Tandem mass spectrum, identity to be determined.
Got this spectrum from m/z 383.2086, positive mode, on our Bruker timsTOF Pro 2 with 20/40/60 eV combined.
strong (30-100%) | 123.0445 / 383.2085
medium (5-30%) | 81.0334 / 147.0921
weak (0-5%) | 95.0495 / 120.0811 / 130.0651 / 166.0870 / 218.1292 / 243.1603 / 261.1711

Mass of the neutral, [M+H]+ basis: 383.2086 - 1.0073 = 382.2013 Da
The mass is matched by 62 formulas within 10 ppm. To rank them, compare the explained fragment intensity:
C14H26N10OS +0.4 ppm, 100%
C18H27FN4O4 -0.8 ppm, 100%
C21H26N4O3 +2.2 ppm, 100%
Fragment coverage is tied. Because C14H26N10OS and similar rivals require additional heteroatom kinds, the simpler C21H26N4O3 is chosen (+2.2 ppm; RDBE 11).
What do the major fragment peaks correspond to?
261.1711 C14H21N4O+, loss of C7H6O2
218.1292 C12H16N3O+, loss of C9H11NO2
147.0921 C9H11N2+, loss of C12H16N2O3
123.0445 C7H7O2+, loss of C14H20N4O
81.0334 C5H5O+, loss of C16H22N4O2
Result: 1-(2,5-dimethylfuran-3-carbonyl)-4-[4-(pyrrolidin-1-yl)pyridine-2-carbonyl]piperazine | C21H26N4O3 | Cc1cc(C(=O)N2CCN(C(=O)c3cc(N4CCCC4)ccn3)CC2)c(C)o1
